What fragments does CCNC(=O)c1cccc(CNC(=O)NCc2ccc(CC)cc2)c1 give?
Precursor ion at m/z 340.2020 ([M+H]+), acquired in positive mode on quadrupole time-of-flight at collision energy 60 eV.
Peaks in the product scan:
mzs <- c(77.040, 78.047, 79.055, 89.039, 91.055, 93.071, 103.055, 104.063, 115.054, 117.070, 119.050, 119.086, 132.045, 160.040)
intensities <- c(11, 5, 7, 6, 100, 4, 20, 32, 7, 31, 5, 82, 2, 4)
annotation <- c("C6H5+", "C6H6+", "C6H7+", "C7H5+", "C7H7+", "C7H9+", "C8H7+", "C8H8+", "C9H7+", "C9H9+", "C8H7O+", "C9H11+", "C8H6NO+", "C9H6NO2+")
